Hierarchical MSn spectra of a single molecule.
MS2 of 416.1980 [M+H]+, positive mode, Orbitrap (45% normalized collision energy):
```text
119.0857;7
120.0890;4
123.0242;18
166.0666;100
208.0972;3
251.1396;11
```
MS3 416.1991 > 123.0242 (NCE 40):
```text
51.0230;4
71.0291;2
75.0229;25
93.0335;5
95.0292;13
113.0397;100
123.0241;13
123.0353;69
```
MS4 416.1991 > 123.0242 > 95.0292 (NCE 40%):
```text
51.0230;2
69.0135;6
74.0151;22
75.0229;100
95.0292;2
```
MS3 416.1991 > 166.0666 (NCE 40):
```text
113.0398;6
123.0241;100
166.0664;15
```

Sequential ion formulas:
C22H27FN3O4+ -(C15H23N3O3)-> C7H4FO+ -(CO)-> C6H4F+
C22H27FN3O4+ -(C13H18N2O3)-> C9H9FNO+
- Predicted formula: C22H26FN3O4
- Which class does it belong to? Piperazines
- Name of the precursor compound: Flesinoxan
- Write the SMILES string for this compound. O=C(NCCN1CCN(c2cccc3c2OCC(CO)O3)CC1)c1ccc(F)cc1
